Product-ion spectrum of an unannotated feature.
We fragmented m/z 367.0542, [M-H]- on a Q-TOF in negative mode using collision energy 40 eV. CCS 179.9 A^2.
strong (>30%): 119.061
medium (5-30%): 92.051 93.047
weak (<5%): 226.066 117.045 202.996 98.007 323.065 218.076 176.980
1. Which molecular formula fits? C14H16N4O4S2
2. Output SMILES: S(=O)(=O)(c1csc(C)n1)N1CCN(c2ncccc2C(=O)O)CC1
